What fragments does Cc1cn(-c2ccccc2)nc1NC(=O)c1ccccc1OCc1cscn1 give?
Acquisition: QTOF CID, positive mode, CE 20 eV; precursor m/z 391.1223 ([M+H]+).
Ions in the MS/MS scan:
dominant	218.0276
intermediate	220.0248, 271.1016, 391.1231
minor	98.0059, 174.1027, 373.1116
